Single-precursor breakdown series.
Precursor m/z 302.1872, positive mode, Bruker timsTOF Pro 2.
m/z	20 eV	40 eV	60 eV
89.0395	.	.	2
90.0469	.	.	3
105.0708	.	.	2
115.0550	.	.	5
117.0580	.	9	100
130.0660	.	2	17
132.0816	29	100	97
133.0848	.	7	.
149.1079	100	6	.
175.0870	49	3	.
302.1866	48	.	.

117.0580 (C8H7N+) becomes the base peak at high energy, while 149.1079 (C9H13N2+) holds that role at low energy.
1. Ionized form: [M+H]+
2. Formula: C17H23N3O2
3. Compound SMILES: N(C(=O)NC1CC12CCOCC2)C1CCCc2cccnc21
